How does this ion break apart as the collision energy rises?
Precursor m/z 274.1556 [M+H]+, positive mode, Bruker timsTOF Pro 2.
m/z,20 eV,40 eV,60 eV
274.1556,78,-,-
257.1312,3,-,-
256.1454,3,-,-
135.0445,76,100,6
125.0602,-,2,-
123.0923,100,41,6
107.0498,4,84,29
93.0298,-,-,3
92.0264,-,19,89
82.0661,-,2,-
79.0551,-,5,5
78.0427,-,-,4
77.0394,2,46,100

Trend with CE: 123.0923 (C7H11N2+) dominant early, 77.0394 (C6H5+) dominant late.
Formula: C15H19N3O2
Smiles: c1c(OC)cccc1C(=O)NCCc1cc(C)n(C)n1
